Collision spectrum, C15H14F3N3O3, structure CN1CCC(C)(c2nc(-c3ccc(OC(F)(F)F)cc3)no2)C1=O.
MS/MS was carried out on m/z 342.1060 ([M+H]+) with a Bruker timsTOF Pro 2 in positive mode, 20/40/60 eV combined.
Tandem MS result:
peak 112.077 1000 = C6H10NO+
peak 342.107 184 = C15H15F3N3O3+
peak 84.082 74 = C5H10N+
peak 140.072 65
Collision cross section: 177.3
